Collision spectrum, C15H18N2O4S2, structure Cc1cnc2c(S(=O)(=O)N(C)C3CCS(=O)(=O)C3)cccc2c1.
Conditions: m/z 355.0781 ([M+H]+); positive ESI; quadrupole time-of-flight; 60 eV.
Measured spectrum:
<peaks>
<ion mz="89.038" intensity="3"/>
<ion mz="115.054" intensity="100"/>
<ion mz="140.050" intensity="6"/>
<ion mz="141.057" intensity="6"/>
<ion mz="142.066" intensity="45"/>
</peaks>
Collision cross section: 172.3
